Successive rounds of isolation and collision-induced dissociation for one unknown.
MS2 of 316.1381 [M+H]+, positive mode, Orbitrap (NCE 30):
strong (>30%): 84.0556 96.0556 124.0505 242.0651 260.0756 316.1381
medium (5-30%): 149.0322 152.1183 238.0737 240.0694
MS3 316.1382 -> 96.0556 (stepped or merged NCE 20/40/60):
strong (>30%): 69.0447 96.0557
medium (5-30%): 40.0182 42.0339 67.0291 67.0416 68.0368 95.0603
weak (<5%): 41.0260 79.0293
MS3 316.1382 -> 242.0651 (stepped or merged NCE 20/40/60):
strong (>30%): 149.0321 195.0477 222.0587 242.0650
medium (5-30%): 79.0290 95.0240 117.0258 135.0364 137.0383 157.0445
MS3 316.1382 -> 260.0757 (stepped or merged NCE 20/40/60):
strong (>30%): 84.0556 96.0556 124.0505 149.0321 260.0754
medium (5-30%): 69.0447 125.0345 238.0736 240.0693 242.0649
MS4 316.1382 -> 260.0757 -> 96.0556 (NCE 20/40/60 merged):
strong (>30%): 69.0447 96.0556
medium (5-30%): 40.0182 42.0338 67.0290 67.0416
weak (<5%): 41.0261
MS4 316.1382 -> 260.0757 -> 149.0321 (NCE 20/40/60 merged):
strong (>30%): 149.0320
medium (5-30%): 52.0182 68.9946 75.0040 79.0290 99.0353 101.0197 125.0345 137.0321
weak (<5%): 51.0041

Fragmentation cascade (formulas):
C13H17F3N5O+ -(C9H11F3N2O)-> C4H6N3+
C13H17F3N5O+ -(C4H10O)-> C9H7F3N5+
C13H17F3N5O+ -(C4H8)-> C9H9F3N5O+ -(C5H3F3N2O)-> C4H6N3+
C13H17F3N5O+ -(C4H8)-> C9H9F3N5O+ -(C4H5N3O)-> C5H4F3N2+
FORMULA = C13H16F3N5O
SMILES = C(C)CCn1nccc1NC(=O)Cn1ccc(C(F)(F)F)n1
